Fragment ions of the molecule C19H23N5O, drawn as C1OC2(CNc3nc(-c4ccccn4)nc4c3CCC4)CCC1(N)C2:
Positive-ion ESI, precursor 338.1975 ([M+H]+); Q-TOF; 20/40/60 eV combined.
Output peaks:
338.1980, 1000 C19H24N5O+
213.1141, 586 C12H13N4+
196.0876, 210 C12H10N3+
211.0984, 131 C12H11N4+
321.1706, 106 C19H21N4O+
81.0700, 60 C6H9+
91.0545, 43 C7H7+
303.1610, 39 C19H19N4+
225.1139, 38 C13H13N4+
289.1440, 35 C18H17N4+
78.0340, 34 C5H4N+
290.1514, 33 C18H18N4+
79.0545, 31 C6H7+
291.1599, 31 C18H19N4+
108.0811, 26 C7H10N+
109.0764, 23 C6H9N2+
Ion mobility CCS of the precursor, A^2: 187.0
